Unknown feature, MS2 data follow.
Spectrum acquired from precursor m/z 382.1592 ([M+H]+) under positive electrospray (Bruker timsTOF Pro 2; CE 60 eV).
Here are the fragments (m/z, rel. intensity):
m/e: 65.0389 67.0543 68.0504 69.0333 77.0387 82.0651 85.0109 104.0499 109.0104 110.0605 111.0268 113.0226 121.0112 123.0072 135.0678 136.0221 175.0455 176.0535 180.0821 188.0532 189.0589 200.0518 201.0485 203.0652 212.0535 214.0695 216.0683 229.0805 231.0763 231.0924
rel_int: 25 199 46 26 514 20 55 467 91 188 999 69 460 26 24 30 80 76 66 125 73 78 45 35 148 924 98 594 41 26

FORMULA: C21H23N3O2S
SMILES: Cc1noc(C)c1CCC(=O)NC1CCCc2nc(-c3ccccc3)sc21
